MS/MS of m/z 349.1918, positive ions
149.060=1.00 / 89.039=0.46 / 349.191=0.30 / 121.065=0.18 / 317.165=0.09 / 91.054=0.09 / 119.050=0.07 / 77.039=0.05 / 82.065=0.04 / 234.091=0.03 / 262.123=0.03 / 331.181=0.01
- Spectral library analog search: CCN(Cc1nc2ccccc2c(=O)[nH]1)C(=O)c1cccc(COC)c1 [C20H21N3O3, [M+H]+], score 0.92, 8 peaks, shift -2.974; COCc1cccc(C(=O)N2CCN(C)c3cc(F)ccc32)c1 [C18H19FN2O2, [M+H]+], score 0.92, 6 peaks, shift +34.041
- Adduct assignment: [M+H]+
- Molecular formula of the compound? C22H24N2O2
- Assign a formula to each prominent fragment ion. 317.165 C21H21N2O+; 149.060 C9H9O2+; 121.065 C8H9O+; 119.050 C8H7O+; 91.054 C7H7+; 89.039 C7H5+; 82.065 C5H8N+; 77.039 C6H5+
- Elucidated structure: COCc1cccc(C(=O)N2CCC(c3cc4ccccc4[nH]3)CC2)c1
- Which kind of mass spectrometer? Bruker timsTOF Pro 2
- Collision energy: stepped 20/40/60 eV
- CCS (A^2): 188.7
